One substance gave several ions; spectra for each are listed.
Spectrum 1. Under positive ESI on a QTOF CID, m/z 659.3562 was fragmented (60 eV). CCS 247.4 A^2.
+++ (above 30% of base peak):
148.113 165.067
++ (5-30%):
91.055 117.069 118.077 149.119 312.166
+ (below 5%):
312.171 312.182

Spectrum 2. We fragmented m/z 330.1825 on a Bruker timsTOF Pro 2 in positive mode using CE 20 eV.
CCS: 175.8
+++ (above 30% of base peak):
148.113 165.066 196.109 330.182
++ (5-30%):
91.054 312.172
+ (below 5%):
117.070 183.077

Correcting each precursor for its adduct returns 329.1745 from 659.3562 as [2M+H]+, 329.1752 from 330.1825 as [M+H]+.
Q: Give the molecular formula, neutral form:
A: C18H23N3O3
Q: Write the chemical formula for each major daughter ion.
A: from the [M+H]+ precursor, 312.172 C18H22N3O2+, 196.109 C9H14N3O2+, 165.066 C8H9N2O2+, 148.113 C10H14N+, 91.054 C7H7+
Q: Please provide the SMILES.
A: Cc1c(C(=O)N(C)C(CO)Cc2ccccc2)nn2c1OCCC2
